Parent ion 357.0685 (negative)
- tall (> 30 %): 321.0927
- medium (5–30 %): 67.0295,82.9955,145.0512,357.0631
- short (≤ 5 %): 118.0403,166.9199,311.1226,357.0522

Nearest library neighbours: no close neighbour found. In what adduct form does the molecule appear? [M+Cl]-. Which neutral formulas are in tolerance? C15H18N2O4S (+1.2 ppm), C16H14N6S (-3.0 ppm), C10H19ClN6O2S (+3.8 ppm), C13H23O5PS (-4.0 ppm); 37 CHNOPSFCl formulas within 5 ppm. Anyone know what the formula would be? C16H14N6S. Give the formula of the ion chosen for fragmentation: C16H14ClN6S-. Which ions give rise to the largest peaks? 145.0512 C7H5N4-; 82.9955 C4H3S-; 67.0295 C3H3N2-. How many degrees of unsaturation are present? 13. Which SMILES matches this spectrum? c1cnc2ncnc(NCC(c3ccsc3)n3cccn3)c2c1. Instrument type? Orbitrap ID-X. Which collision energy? stepped or merged NCE 15/20/60.
